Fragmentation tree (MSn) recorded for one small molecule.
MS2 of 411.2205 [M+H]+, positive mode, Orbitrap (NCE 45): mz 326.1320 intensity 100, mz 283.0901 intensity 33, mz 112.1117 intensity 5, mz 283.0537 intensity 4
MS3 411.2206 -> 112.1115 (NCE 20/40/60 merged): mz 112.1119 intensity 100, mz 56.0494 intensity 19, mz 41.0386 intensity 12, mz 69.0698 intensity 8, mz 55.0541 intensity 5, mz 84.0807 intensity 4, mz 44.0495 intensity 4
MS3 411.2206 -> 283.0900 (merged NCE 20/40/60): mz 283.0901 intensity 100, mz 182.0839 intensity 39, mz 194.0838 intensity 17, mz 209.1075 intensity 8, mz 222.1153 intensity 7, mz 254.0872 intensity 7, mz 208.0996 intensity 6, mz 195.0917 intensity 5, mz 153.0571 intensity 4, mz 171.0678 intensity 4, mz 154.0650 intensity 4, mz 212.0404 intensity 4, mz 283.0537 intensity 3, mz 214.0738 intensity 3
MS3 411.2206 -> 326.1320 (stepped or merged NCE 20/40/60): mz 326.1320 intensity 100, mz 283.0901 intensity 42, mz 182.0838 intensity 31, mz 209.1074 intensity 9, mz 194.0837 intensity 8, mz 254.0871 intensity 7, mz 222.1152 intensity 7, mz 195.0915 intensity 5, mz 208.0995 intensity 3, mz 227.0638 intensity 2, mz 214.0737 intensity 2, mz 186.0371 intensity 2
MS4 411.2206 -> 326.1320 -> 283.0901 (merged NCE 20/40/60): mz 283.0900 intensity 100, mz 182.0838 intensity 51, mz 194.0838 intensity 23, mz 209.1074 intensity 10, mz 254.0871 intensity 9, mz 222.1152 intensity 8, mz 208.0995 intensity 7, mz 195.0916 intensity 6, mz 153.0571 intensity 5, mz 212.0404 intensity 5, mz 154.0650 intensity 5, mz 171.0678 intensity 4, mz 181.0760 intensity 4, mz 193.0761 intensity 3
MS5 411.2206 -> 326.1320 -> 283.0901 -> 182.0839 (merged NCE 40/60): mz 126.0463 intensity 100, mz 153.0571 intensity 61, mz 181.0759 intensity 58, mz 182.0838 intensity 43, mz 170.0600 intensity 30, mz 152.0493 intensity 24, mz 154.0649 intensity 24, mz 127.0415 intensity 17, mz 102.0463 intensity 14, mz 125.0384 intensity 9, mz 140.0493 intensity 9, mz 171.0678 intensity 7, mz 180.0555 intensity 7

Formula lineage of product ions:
C23H31N4OS+ -(C16H17N3OS)-> C7H14N+
C23H31N4OS+ -(C7H16N2)-> C16H15N2OS+
C23H31N4OS+ -(C5H11N)-> C18H20N3OS+ -(C2H5N)-> C16H15N2OS+ -(C4H5OS)-> C12H10N2+
Formula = C23H30N4OS
Smiles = C(CNC(=O)c1ccc(-c2ccc(N3CCSCC3)nc2)cc1)N1CCCCC1
Name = N-[2-(PIPERIDIN-1-YL)ETHYL]-4-[6-(THIOMORPHOLIN-4-YL)PYRIDIN-3-YL]BENZAMIDE
